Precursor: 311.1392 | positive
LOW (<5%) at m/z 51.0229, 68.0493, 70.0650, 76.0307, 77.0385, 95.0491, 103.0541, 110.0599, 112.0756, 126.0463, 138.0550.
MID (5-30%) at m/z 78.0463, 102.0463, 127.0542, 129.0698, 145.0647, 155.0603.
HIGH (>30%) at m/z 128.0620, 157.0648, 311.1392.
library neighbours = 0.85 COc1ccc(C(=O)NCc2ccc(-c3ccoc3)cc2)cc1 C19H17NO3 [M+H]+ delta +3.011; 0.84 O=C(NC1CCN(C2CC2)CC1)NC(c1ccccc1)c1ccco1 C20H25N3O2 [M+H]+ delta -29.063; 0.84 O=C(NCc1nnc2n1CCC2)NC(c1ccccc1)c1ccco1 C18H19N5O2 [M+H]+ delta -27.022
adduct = [M+H]+
formula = C18H18N2O3
fragments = 157.0648 C11H9O+, 145.0647 C10H9O+, 129.0698 C10H9+, 128.0620 C10H8+, 127.0542 C10H7+
smiles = Cc1noc(C)c1CC(=O)NCc1ccc(-c2ccoc2)cc1
instrument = Orbitrap ID-X, MSn scans merged into one pseudo-MS2
collision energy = NCE 20/30/40/60 merged
